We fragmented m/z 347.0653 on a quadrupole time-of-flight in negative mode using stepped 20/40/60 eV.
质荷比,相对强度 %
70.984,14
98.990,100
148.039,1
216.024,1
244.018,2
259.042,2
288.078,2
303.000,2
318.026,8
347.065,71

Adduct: [M-H]-
Formula: C15H16N4O2S2
Fragments: 318.026 C13H10N4O2S2-
Smiles: CCOc1ccc(-c2nc(CSc3nnc[nH]3)cs2)cc1OC
